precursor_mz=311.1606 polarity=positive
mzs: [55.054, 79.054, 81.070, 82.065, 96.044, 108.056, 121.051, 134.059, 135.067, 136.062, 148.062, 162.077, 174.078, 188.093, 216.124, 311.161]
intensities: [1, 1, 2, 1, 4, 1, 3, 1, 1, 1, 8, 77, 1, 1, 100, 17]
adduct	[M+H]+
neutral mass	310.1542
candidate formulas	C14H28FO2PS (+0.5 ppm), C16H18N6O (-2.9 ppm), C14H27ClO5 (-4.4 ppm); 17 CHNOPSFCl formulas within 5 ppm
formula	C16H18N6O
smiles	c1(OCC2CCCN(c3ccc4nncn4n3)C2)ccncc1
instrument	Orbitrap ID-X
collision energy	merged NCE 20/30/60
